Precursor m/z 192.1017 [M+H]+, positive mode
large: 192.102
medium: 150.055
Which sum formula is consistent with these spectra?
C11H13NO2
Major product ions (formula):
150.055 C8H8NO2+
Which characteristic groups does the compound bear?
carboxylic acid; aniline nitrogen; benzene ring; pyrrolidine
Canonical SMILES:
O=C(O)c1cccc(N2CCCC2)c1
MS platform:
Orbitrap ID-X
Collision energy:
20% (normalized)
